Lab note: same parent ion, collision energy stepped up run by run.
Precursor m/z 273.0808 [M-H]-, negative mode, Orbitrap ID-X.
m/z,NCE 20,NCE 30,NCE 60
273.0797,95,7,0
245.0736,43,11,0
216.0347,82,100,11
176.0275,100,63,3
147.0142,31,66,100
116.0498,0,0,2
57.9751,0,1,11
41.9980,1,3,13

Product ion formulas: 245.0736 C13H13N2OS-, 216.0347 C11H8N2OS-, 176.0275 C8H6N3S-, 41.9980 CNO-
Molecular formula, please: C13H14N4OS
Structural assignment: O=C(Nc1snnc1-c1ccccc1)C1CCCN1
